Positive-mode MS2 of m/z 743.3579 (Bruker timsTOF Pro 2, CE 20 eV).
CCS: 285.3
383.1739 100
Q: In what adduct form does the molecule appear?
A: [2M+Na]+
Q: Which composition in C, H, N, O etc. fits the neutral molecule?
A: C23H24N2O2
Q: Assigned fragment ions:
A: 383.1739 C23H24N2NaO2+
